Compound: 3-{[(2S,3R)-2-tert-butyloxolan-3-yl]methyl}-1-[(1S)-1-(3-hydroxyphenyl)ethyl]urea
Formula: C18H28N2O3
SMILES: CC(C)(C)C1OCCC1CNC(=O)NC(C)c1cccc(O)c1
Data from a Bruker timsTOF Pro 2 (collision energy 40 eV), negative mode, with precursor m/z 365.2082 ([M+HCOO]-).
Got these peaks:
**HIGH, > 30 %** 136.0770 [C8H10NO-]; 319.2026 [C18H27N2O3-]
**MID, 5–30 %** 119.0499 [C8H7O-]; 162.0565 [C9H8NO2-]
**LOW, ≤ 5 %** 93.0341 [C6H5O-]; 134.0609 [C8H8NO-]; 179.0828 [C9H11N2O2-]
CCS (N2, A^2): 200.2
